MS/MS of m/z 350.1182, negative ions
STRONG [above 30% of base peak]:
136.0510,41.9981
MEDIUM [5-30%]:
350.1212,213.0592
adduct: [M-H]-
neutral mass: 351.1262
formula: C16H19ClFN5O
precursor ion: C16H18ClFN5O-
diagnostic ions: 41.9981 = cyanate
rdbe: 9
smiles: Cc1cc(CNC(=O)N2CCN(c3ccc(F)cc3Cl)CC2)n[nH]1
instrument: Orbitrap ID-X
collision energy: NCE 15%
